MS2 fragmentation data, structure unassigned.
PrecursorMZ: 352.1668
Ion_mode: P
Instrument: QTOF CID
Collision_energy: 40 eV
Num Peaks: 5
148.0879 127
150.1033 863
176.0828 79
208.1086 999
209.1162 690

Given [M+H]+, one obtains M = 352.1668 - 1.0073 = 351.1595 Da.
Within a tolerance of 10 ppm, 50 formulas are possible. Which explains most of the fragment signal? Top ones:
C17H22FN3O4 +0.3 ppm, 100%
C18H26NO4P -1.2 ppm, 100%
C13H21N9OS +1.6 ppm, 100%
C19H26ClNO3 -1.7 ppm, 100%
C20H21N3O3 +3.5 ppm, 100%
Candidate C20H21N3O3 preferred (+3.5 ppm, RDBE 12); candidates such as C17H22FN3O4 achieve the same coverage only with more heteroatom kinds.
Which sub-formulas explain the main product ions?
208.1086 C10H14N3O2+, loss of C10H8O
176.0828 C9H10N3O+, loss of C11H12O2
150.1033 C8H12N3+, loss of C12H10O3
148.0879 C8H10N3+, loss of C12H12O3
Confirmed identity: methyl 3-[1-(naphthalen-2-yloxy)ethyl]-5H,6H,7H,8H-[1,2,4]triazolo[4,3-a]pyridine-6-carboxylate, C20H21N3O3, c1ccc2cc(OC(C)c3nnc4n3CC(C(=O)OC)CC4)ccc2c1
